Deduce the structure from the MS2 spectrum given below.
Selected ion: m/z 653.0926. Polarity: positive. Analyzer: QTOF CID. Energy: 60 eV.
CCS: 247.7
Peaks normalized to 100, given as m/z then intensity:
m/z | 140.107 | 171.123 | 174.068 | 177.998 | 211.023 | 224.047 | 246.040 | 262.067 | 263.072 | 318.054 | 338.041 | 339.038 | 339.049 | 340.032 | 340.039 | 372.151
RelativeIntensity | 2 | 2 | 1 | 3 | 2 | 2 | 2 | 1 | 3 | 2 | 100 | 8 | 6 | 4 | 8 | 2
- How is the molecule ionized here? [2M+Na]+
- Suggest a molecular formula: C12H14FN3O2S2
- Structural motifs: sulfonamide, benzene ring, aryl fluoride
- SMILES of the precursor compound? S(=O)(=O)(Nc1nnc(C(C)C)s1)c1ccc(C)cc1F
- Title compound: 2-fluoro-4-methyl-N-[5-(propan-2-yl)-1,3,4-thiadiazol-2-yl]benzene-1-sulfonamide
